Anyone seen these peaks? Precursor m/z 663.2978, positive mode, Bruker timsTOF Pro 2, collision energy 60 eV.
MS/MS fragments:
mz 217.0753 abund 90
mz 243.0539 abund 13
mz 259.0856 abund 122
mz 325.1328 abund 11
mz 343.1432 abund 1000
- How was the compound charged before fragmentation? [2M+Na]+
- Assigned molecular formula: C17H21FN2O3
- Name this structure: N-[1-(2-fluorophenyl)-2-oxopyrrolidin-3-yl]-2-(1-hydroxycyclopentyl)acetamide
- Structure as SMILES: O=C(CC1(O)CCCC1)NC1CCN(c2ccccc2F)C1=O
